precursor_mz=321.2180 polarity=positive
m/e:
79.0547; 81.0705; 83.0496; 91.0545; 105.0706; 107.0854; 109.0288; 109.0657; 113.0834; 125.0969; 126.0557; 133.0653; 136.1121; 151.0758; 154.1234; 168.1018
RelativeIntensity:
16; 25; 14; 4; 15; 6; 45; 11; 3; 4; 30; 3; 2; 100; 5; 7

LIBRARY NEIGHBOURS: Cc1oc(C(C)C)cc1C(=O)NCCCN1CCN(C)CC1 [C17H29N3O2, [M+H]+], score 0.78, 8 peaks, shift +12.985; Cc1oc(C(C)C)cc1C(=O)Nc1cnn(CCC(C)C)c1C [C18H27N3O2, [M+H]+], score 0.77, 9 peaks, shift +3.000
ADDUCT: [M+H]+
CANDIDATE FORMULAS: C15H29FN2O4 (-1.3 ppm), C18H28N2O3 (+2.3 ppm), C17H33ClO3 (-3.4 ppm), C11H25FN8O2 (+7.1 ppm), C15H32N2O3S (-8.2 ppm); 15 CHNOPSFCl formulas within 10 ppm
FORMULA: C18H28N2O3
FRAGMENTS: 151.0758 C9H11O2+; 126.0557 C6H8NO2+; 109.0288 C6H5O2+
SMILES: C1(O)CCN(C2CCCC2NC(=O)c2cc(C(C)C)oc2C)C1
NAME: N-[(1R,2S)-2-(3-hydroxypyrrolidin-1-yl)cyclopentyl]-2-methyl-5-(propan-2-yl)furan-3-carboxamide
INSTRUMENT: Bruker timsTOF Pro 2
COLLISION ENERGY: 60 eV
CCS: 183.4
